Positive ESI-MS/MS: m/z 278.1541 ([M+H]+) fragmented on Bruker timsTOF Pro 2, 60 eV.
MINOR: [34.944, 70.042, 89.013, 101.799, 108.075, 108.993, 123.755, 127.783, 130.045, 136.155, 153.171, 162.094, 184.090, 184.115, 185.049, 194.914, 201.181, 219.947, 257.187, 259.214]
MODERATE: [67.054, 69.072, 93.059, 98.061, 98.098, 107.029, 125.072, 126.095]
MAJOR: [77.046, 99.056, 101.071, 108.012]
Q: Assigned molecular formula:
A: C11H23N3O3S
Q: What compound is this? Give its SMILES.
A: S(=O)(=O)(CCNC(=O)N(C)CC1CCC1)NCC
